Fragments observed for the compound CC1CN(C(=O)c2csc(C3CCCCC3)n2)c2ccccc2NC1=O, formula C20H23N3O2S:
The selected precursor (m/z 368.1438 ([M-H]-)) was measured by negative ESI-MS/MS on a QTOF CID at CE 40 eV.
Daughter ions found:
MZ	201.067	157.076	166.069	368.145	133.039	283.091	241.046	282.101	312.123	158.073	224.081
Intensity	1.00	0.74	0.42	0.23	0.12	0.12	0.04	0.04	0.03	0.03	0.02
assignment	C11H9N2O2-	C10H9N2-	C9H12NS-	C20H22N3O2S-	C7H5N2O-	C16H15N2OS-	C13H9N2OS-	-	-	-	-
CCS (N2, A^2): 194.3
